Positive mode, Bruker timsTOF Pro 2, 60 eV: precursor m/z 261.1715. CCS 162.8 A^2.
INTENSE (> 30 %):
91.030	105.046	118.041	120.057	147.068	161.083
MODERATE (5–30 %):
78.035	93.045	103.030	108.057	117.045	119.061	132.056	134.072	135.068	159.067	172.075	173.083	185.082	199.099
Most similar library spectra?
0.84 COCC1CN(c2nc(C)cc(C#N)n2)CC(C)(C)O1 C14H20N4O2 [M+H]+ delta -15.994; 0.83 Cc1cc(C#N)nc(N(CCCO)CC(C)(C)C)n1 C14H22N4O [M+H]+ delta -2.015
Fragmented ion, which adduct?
[M+H]+
Uncharged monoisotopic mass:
260.1637
What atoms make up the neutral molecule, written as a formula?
C14H20N4O
Precursor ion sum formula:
C14H21N4O+
Compound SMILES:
COCC1CCCN(c2nc(C)cc(C#N)n2)CC1
